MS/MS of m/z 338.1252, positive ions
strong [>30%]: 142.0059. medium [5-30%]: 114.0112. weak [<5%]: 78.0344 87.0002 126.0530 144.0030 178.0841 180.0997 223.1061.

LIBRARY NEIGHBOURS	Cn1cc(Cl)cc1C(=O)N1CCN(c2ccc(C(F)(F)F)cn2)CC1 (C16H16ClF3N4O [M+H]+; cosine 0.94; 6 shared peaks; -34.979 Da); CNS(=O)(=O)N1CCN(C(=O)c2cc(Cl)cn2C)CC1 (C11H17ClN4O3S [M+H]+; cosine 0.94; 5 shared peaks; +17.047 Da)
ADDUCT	[M+H]+
NEUTRAL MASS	337.1169
CANDIDATE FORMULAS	C14H19ClF3N3O (+3.1 ppm), C11H16N9O2P (+4.3 ppm), C12H15F4N5O2 (+5.1 ppm), C13H21ClFN3O4 (-7.5 ppm); 60 CHNOPSFCl formulas within 10 ppm
FORMULA	C14H19ClF3N3O
FRAGMENTS	142.0059 C6H5ClNO+
SMILES	O=C(NCC1CCCN(CC(F)(F)F)C1)c1cc(Cl)cn1C
INSTRUMENT	Bruker timsTOF Pro 2
COLLISION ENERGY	40 eV
CCS	171.6
